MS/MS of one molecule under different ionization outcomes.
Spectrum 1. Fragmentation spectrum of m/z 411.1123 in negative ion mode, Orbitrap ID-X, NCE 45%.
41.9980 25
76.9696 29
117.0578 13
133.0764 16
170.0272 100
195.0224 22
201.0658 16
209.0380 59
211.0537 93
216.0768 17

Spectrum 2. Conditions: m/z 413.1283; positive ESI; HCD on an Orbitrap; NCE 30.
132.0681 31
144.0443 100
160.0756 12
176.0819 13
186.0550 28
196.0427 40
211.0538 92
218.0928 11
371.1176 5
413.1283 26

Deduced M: 412.1196 from 411.1123 as [M-H]-, 412.1210 from 413.1283 as [M+H]+.
Best-fit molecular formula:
C20H20N4O4S
Label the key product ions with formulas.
from the [M+H]+ precursor, 211.0538 C9H11N2O2S+; 196.0427 C9H10NO2S+; 186.0550 C11H8NO2+; 144.0443 C9H6NO+; 132.0681 C8H8N2+
Structure, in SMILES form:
CC(=NNC(=O)c1c(-c2ccccc2)noc1C)c1ccc(NS(C)(=O)=O)cc1
